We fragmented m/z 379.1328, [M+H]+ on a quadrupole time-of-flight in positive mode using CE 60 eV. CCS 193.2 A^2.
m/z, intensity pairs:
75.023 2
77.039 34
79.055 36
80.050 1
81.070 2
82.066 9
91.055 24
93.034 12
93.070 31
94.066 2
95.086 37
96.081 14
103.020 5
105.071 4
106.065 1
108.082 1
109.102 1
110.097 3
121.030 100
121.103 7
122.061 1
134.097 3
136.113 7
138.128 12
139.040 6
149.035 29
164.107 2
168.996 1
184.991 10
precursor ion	C18H23N2O5S+
formula	C18H22N2O5S
smiles	O=C(O)c1ccc(S(=O)(=O)NCC(=O)N2C3CCC2CC2(CC2)C3)cc1
